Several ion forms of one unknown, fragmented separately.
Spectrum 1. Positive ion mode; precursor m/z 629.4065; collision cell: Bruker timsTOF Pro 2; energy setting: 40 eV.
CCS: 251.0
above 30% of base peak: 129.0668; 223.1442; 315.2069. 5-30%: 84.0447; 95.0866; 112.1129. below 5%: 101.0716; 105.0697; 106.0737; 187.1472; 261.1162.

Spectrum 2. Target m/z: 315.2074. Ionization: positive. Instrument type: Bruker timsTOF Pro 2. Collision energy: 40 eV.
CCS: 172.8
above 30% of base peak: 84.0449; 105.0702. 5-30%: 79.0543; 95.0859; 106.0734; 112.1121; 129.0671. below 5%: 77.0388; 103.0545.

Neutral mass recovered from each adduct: 314.1996 from 629.4065 as [2M+H]+, 314.2001 from 315.2074 as [M+H]+.
{"formula": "C19H26N2O2", "fragments": "from the [M+H]+ precursor, 112.1121 C7H14N+; 105.0702 C8H9+; 95.0859 C7H11+; 84.0449 C4H6NO+; 79.0543 C6H7+", "smiles": "Cc1ccccc1C1(CNC(=O)C2CCC(=O)N2)CCCCC1"}
